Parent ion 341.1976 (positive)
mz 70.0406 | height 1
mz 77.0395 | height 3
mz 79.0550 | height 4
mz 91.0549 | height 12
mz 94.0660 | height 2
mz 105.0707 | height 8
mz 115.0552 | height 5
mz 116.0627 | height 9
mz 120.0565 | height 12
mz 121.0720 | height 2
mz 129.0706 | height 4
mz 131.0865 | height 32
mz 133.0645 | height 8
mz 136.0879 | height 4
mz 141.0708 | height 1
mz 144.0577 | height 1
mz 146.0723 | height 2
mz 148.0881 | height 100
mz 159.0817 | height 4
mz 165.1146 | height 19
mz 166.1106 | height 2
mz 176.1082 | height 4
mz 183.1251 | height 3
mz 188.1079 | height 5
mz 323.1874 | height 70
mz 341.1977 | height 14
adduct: [M+H]+
neutral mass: 340.1899
candidate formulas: C19H24N4O2 (+1.2 ppm), C13H30Cl2N6 (-1.7 ppm), C15H30ClFN2O3 (-7.6 ppm); 38 CHNOPSFCl formulas within 10 ppm
formula: C19H24N4O2
neutral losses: H2O (water) to 323.1874
smiles: C1C(c2nnc[nH]2)CC(CNC(=O)CC=Cc2ccc(C)cc2)C1O
instrument: Bruker timsTOF Pro 2
collision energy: stepped 20/40/60 eV
ccs: 191.6
